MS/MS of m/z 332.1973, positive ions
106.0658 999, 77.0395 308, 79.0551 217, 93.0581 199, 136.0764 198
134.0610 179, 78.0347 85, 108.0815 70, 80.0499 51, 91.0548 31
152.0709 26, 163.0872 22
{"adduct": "[M+H]+", "formula": "C18H25N3O3", "fragments": "106.0658 C7H8N+; 79.0551 C6H7+; 77.0395 C6H5+", "smiles": "c1(CC)cncc(C(=O)N2CCC(C3OCCC3C(N)=O)CC2)c1", "instrument": "Bruker timsTOF Pro 2", "collision_energy": "60 eV", "ccs": "182.0"}
